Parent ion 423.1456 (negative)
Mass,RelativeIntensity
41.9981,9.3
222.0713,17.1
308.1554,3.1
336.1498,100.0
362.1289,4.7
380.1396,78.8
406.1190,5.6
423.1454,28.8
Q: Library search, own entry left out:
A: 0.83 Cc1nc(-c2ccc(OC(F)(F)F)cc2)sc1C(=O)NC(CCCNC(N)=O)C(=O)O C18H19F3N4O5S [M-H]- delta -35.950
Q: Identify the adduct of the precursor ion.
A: [M-H]-
Q: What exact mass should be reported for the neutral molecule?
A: 424.1547
Q: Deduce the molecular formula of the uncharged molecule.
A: C22H21FN4O4
Q: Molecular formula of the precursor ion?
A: C22H20FN4O4-
Q: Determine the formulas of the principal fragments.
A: 406.1190 C22H17FN3O4-; 380.1396 C21H19FN3O3-; 336.1498 C20H19FN3O-; 222.0713 C15H9FN-; 41.9981 CNO-
Q: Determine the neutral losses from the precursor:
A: H3N (ammonia) to 406.1190, CHNO (isocyanic acid) to 380.1396
Q: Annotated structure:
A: NC(=O)NCCCC(NC(=O)c1cc(-c2ccc(F)cc2)nc2ccccc12)C(=O)O
Q: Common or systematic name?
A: EiM08-22274
Q: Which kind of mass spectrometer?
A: Orbitrap ID-X
Q: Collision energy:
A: 20% (normalized)
